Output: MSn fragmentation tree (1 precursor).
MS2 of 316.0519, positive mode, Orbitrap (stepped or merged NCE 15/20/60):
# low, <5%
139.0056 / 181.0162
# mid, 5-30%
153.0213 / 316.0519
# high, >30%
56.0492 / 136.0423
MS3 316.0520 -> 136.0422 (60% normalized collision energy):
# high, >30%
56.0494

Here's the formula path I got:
C12H15ClN3O3S+ -(C8H5ClN2O)-> C4H10NO2S+
{"adduct": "[M+H]+", "formula": "C12H14ClN3O3S", "smiles": "CS(=O)(=O)CCC(N)c1nc(-c2ccc(Cl)cc2)no1"}
